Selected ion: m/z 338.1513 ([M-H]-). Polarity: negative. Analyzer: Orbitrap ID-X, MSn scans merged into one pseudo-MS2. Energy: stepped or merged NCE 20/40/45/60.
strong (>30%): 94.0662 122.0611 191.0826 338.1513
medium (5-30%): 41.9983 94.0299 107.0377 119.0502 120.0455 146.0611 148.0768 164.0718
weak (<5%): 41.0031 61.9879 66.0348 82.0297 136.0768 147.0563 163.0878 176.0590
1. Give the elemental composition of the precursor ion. C19H20N3O3-
2. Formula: C19H21N3O3
3. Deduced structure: CCc1cc(C(=O)N2CCN(C(=O)c3ccccc3)CC2)cc(=O)[nH]1
